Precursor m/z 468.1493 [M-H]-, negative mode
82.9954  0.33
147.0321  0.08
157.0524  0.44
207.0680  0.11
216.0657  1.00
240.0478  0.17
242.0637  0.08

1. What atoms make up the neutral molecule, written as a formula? C25H27NO6S
2. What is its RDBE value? 13
3. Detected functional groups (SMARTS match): ester; ketone; methoxy; benzene ring; thiophene
4. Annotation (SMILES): COC(=O)C1=C(C)NC2=C(C(=O)CC(c3cccs3)C2)C1c1ccc(OC)c(OC)c1OC
5. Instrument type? Orbitrap ID-X
6. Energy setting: NCE 60%
